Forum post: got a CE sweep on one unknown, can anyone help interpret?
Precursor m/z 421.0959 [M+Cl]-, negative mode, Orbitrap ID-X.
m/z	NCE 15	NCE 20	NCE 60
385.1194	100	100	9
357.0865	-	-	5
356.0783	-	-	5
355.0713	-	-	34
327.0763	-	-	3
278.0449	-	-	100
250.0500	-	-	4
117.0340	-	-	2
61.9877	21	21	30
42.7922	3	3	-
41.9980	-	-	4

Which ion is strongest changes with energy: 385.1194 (C23H17N2O4-) at the low end, 278.0449 (C16H8NO4-) at the high end.
{"fragments": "385.1194 C23H17N2O4-; 355.0713 C21H11N2O4-; 278.0449 C16H8NO4-", "formula": "C23H18N2O4", "smiles": "CCOc1ccccc1-c1cc(=O)c2ccc(NC(=O)c3ccncc3)cc2o1"}
